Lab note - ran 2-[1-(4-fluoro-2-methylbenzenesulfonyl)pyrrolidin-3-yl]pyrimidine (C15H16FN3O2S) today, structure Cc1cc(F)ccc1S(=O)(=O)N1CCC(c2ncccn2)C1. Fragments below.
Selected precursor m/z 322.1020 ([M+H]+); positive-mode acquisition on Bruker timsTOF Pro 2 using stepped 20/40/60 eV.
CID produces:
[
322.1030[100] (C15H17FN3O2S+)
107.0613[42]
109.0458[21] (C7H6F+)
148.0876[20]
119.0608[9] (C7H7N2+)
121.0770[8]
212.0499[7]
173.0077[4] (C7H6FO2S+)
83.0301[4]
120.0683[3] (C7H8N2+)
]
